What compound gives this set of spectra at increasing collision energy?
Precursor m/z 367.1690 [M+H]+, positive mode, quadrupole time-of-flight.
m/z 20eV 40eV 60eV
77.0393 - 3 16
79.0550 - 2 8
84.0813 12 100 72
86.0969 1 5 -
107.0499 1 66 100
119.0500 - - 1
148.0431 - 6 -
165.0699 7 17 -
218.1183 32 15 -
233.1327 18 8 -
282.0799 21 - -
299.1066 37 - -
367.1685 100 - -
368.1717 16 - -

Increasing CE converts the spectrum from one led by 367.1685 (C18H27N2O4S+) to one led by 107.0499 (C7H7O+).
FRAGMENTS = 299.1066 C13H19N2O4S+, 282.0799 C13H16NO4S+, 218.1183 C13H16NO2+, 107.0499 C7H7O+, 84.0813 C5H10N+, 77.0393 C6H5+
FORMULA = C18H26N2O4S
SMILES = O=C(Cc1cccc(O)c1)N1CCCC(S(=O)(=O)NC2CCCC2)C1
